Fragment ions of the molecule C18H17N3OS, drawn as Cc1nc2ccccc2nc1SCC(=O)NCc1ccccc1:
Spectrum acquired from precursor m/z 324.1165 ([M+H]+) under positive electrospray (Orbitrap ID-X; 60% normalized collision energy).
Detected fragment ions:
WEAK, <5%: [145.0756 [C9H9N2+]	155.0601	157.0758]
MEDIUM, 5-30%: [156.0679	158.0836	175.0324 [C9H7N2S+]	184.0630	188.0402 [C10H8N2S+]	217.0431 [C11H9N2OS+]]
STRONG, >30%: [91.0538 [C7H7+]	143.0600 [C9H7N2+]	189.0479 [C10H9N2S+]]
